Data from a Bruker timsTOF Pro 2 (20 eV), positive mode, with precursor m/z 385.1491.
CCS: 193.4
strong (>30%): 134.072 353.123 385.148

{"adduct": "[M+H]+", "candidate_formulas": "C14H26ClF5N2S (-1.9 ppm), C17H19F3N4O3 (+2.3 ppm), C15H16N10O3 (+3.0 ppm), C25H21ClN2 (+6.5 ppm), C15H26F6S2 (+9.9 ppm); 122 CHNOPSFCl formulas within 10 ppm", "formula": "C17H19F3N4O3", "fragments": "353.123 C16H16F3N4O2+", "neutral_losses": "CH4O (methanol) to 353.123", "smiles": "FC(F)(F)COc1cccc(C(=O)NC2CCc3nc(COC)nn3C2)c1"}
